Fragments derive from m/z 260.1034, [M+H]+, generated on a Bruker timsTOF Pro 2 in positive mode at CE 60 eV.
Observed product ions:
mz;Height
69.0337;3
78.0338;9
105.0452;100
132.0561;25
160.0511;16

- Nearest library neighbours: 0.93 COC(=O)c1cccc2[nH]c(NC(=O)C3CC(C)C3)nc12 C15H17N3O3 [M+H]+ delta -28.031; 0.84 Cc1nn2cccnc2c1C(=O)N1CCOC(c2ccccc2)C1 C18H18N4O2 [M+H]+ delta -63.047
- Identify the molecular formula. C13H13N3O3
- Structure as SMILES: COC(=O)c1cccc2[nH]c(NC(=O)C3CC3)nc12
